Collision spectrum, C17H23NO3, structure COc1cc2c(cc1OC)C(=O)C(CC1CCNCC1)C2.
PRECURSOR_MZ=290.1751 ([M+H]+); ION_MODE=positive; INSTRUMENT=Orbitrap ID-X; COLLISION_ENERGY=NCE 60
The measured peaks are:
69.0699	49
79.0542	44
81.0699	99
82.0651	100
151.0755	65
177.0913	34
189.0912	45
205.0862	61
